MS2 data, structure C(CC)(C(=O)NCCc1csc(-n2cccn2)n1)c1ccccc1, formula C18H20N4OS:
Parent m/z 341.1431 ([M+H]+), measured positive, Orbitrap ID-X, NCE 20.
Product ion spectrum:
BEGIN PEAKS
* (341.143, 63) "C18H21N4OS+"
* (323.133, 11) "C18H19N4S+"
* (195.070, 42) "C8H11N4S+"
* (178.043, 100) "C8H8N3S+"
* (166.043, 7) "C7H8N3S+"
* (164.107, 3) "C10H14NO+"
* (119.085, 25) "C9H11+"
* (91.054, 5) "C7H7+"
END PEAKS
